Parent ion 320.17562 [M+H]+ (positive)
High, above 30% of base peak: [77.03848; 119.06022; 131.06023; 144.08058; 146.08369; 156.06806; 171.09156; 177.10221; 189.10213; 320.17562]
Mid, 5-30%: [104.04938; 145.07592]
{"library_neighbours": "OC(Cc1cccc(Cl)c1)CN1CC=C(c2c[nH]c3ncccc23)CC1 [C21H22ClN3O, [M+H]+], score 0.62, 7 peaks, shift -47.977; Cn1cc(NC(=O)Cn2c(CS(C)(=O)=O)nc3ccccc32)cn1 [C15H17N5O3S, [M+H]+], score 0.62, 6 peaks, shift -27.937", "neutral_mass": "319.1685", "candidate_formulas": "C12H22F5N3O (+0.1 ppm), C20H21N3O (-0.4 ppm), C12H23ClFN7 (-1.3 ppm); 11 CHNOPSFCl formulas within 5 ppm", "formula": "C20H21N3O", "precursor_ion": "C20H22N3O+", "groups": "alcohol; benzene ring; indole; imidazole", "smiles": "c1ccc2c(Cc3nc4ccccc4n3CC(C)O)c(C)[nH]c2c1", "instrument": "Orbitrap ID-X, MSn scans merged into one pseudo-MS2", "collision_energy": "merged NCE 20/40/45/60"}
